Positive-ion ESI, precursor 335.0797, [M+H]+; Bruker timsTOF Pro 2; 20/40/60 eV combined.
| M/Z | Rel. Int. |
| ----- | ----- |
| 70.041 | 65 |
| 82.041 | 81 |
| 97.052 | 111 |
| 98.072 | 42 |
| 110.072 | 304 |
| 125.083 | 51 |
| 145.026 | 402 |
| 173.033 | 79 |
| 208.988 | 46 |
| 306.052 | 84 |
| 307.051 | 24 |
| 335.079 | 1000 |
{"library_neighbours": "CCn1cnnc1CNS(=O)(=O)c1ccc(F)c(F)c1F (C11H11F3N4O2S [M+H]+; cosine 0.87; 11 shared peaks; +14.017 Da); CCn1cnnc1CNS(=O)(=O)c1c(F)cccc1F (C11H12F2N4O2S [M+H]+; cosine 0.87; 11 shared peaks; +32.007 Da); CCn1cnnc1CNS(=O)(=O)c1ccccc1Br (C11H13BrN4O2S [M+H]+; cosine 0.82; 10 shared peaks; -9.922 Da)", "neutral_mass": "334.0711", "candidate_formulas": "C12H13F3N4O2S (+3.9 ppm), C8H20FN4O3PS2 (+7.7 ppm), C11H17F3O6S (+7.9 ppm); 98 CHNOPSFCl formulas within 10 ppm", "formula": "C12H13F3N4O2S", "fragments": "208.988 C7H4F3O2S+, 145.026 C7H4F3+, 125.083 C5H9N4+, 110.072 C5H8N3+, 70.041 C2H4N3+", "smiles": "CCn1cnnc1CNS(=O)(=O)c1ccc(C(F)(F)F)cc1", "name": "N-[(4-ethyl-4H-1,2,4-triazol-3-yl)methyl]-4-(trifluoromethyl)benzene-1-sulfonamide"}
